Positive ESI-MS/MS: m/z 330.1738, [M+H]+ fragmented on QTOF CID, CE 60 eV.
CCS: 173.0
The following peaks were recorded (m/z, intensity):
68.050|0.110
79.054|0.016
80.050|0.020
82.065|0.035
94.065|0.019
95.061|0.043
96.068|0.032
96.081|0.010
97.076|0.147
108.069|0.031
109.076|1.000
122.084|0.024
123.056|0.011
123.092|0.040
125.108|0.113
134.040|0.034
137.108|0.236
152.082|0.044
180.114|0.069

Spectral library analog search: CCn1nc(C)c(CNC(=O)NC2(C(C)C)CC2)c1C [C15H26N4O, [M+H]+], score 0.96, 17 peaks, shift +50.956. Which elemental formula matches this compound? C17H20FN5O. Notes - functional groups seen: nitrile; urea; benzene ring; pyrazole; aryl fluoride. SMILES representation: CCn1nc(C)c(CNC(=O)NCc2ccc(C#N)cc2F)c1C. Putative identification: 1-[(4-cyano-2-fluorophenyl)methyl]-3-[(1-ethyl-3,5-dimethyl-1H-pyrazol-4-yl)methyl]urea.
